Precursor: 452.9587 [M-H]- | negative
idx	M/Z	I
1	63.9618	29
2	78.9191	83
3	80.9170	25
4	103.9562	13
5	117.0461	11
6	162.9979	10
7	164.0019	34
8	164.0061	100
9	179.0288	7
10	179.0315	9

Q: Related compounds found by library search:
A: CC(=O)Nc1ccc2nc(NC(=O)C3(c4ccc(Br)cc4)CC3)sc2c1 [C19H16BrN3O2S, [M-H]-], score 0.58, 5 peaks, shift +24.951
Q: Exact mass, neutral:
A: 453.9657
Q: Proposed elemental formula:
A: C17H15BrN2O4S2
Q: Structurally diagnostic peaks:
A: 78.9191 = bromide
Q: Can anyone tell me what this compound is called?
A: 2-[(3-bromophenyl)methanesulfonyl]-N-(6-methoxy-1,3-benzothiazol-2-yl)acetamide
Q: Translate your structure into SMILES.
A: C(=O)(CS(=O)(=O)Cc1cccc(Br)c1)Nc1nc2ccc(OC)cc2s1
Q: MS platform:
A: Bruker timsTOF Pro 2
Q: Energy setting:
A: 60 eV
Q: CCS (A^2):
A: 197.9
